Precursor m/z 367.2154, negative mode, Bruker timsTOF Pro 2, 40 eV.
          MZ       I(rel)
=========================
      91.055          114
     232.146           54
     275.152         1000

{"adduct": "[M-H]-", "formula": "C21H28N4O2", "precursor_ion": "C21H27N4O2-", "fragments": "275.152 C14H19N4O2-, 232.146 C13H18N3O-, 91.055 C7H7-", "smiles": "c1ccccc1CC(=O)NCCC1CN(C(=O)c2cn[nH]c2CC)CC1C"}
